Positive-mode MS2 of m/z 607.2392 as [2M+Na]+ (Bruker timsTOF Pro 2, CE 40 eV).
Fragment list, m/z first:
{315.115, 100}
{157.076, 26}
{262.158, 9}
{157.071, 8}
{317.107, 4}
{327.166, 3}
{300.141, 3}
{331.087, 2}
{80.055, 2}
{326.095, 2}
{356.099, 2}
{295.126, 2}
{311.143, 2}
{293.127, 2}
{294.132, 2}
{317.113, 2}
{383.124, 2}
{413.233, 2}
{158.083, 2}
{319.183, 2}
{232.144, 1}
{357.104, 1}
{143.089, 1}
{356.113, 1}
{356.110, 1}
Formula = C15H20N2O2S
Fragments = 157.076 C10H9N2+
Groups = sulfone; benzene ring; pyrazole
Smiles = CC(C)CCS(=O)(=O)Cc1cnn(-c2ccccc2)c1
